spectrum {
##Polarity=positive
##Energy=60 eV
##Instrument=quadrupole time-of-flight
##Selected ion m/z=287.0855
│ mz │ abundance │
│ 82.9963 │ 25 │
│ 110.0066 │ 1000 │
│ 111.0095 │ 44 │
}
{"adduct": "[M+H]+", "formula": "C15H14N2O2S", "groups": "pyridine, thiophene", "smiles": "Cc1ccn(Cc2nc(-c3cccs3)oc2C)c(=O)c1", "name": "4-methyl-1-{[5-methyl-2-(thiophen-2-yl)-1,3-oxazol-4-yl]methyl}-1,2-dihydropyridin-2-one"}
